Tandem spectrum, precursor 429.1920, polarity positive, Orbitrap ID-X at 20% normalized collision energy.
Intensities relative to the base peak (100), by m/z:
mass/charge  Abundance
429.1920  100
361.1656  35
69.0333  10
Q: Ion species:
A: [M+H]+
Q: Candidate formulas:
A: C25H24N4O3 (-0.3 ppm), C22H28ClF3N2O (+1.2 ppm), C20H25ClN8O (+1.7 ppm), C19H35Cl2FN2OS (+3.7 ppm), C18H35ClFN2O2PS (+4.2 ppm); 75 CHNOPSFCl formulas within 5 ppm
Q: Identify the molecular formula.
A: C25H24N4O3
Q: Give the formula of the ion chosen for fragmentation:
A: C25H25N4O3+
Q: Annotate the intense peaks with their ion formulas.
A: 361.1656 C21H21N4O2+; 69.0333 C4H5O+
Q: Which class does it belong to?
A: Benzofurans / Phenylbenzofurans
Q: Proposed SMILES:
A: O=C(C1CC1)N1CCC(Cc2n[nH]c(=O)n2-c2ccc(-c3ccc4occc4c3)cc2)C1
